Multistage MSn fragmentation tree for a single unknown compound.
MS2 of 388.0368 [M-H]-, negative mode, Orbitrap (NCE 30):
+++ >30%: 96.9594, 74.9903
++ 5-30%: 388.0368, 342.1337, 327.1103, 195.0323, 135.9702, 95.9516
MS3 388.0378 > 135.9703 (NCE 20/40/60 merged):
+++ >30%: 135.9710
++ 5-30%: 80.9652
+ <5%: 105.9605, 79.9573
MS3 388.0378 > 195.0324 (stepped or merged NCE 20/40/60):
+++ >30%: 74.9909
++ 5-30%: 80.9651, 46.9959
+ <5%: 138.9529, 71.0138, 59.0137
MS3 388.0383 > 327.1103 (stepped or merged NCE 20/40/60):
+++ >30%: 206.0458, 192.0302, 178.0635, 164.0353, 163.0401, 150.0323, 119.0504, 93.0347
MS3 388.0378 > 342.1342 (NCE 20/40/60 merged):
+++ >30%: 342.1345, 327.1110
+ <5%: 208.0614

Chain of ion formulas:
C11H18NO10S2- -(C9H16O6S)-> C2H2NO4S-
C11H18NO10S2- -(C5H7NO5S)-> C6H11O5S-
formula: C11H19NO10S2
smiles: C=CC(O)CC(=NOS(=O)(=O)O)SC1OC(CO)C(O)C(O)C1O
name: Progoitrin
